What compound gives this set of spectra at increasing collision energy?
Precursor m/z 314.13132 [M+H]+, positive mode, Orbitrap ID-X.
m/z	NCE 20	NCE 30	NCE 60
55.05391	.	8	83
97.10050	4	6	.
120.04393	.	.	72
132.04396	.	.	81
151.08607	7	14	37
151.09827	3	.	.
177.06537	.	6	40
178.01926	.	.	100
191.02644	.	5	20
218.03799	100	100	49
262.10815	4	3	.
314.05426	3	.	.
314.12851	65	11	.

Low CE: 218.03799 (C10H8N3OS+) most intense. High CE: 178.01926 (C8H6N2OS+) most intense.
What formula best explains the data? C17H19N3OS. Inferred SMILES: N#CCSc1nc2ccccc2c(=O)n1CC1CCCCC1.
